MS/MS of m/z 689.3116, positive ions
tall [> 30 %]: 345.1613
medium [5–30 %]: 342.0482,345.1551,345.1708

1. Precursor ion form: [2M+H]+
2. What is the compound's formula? C22H20N2O2
3. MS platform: Bruker timsTOF Pro 2
4. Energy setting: 20 eV
